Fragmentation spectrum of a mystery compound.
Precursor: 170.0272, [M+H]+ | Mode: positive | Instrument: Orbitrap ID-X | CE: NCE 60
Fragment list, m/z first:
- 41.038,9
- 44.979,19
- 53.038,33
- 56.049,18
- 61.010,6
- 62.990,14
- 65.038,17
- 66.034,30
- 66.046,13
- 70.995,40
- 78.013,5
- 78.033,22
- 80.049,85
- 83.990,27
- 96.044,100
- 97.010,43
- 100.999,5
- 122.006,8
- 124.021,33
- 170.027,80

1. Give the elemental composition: C7H7NO2S
2. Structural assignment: O=C(O)c1nc2c(s1)CCC2
